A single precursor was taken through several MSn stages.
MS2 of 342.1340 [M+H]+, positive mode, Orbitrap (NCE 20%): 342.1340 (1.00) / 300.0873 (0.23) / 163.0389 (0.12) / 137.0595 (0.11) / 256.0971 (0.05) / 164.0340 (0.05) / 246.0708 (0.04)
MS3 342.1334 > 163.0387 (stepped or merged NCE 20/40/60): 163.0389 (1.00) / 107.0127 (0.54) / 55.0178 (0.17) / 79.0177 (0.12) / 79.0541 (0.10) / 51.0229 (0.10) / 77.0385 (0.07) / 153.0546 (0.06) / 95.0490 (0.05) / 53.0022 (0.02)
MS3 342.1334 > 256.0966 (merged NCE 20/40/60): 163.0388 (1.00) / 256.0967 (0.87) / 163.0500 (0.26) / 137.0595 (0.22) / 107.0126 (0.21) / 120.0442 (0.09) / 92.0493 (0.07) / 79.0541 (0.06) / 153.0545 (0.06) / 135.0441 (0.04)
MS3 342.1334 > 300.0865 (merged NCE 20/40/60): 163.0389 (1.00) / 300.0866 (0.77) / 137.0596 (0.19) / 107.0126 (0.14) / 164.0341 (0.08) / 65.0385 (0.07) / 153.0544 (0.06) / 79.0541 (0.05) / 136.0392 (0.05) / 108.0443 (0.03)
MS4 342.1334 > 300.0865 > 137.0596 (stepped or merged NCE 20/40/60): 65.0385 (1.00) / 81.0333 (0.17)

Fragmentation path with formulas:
C19H20NO5+ -(C10H13NO2)-> C9H7O3+
C19H20NO5+ -(C4H6O2)-> C15H14NO3+
C19H20NO5+ -(C3H6)-> C16H14NO5+ -(C8H5NO3)-> C8H9O2+
{"formula": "C19H19NO5", "smiles": "CC(C)OC(=O)c1ccc(NC(=O)c2ccc3c(c2)OCCO3)cc1", "name": "isopropyl 4-[(2,3-dihydro-1,4-benzodioxin-6-ylcarbonyl)amino]benzoate"}
